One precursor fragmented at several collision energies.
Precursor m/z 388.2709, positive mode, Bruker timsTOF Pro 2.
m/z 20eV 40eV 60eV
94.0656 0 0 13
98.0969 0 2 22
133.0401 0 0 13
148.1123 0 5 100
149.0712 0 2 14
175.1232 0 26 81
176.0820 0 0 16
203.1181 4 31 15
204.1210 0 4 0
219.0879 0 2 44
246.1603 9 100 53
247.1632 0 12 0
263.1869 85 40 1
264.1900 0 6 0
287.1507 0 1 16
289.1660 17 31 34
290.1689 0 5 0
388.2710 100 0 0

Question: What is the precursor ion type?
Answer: [M+H]+
Question: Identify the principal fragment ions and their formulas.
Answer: 289.1660 C15H21N4O2+, 287.1507 C15H19N4O2+, 263.1869 C14H23N4O+, 246.1603 C14H20N3O+, 219.0879 C10H11N4O2+, 203.1181 C12H15N2O+, 176.0820 C9H10N3O+, 175.1232 C11H15N2+
Question: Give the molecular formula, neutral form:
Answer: C21H33N5O2
Question: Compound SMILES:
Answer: CC1CCCN(c2cc(C(=O)NCCNC(=O)NC3CCCCC3)ccn2)C1
Question: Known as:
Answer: N-{2-[(cyclohexylcarbamoyl)amino]ethyl}-2-(3-methylpiperidin-1-yl)pyridine-4-carboxamide
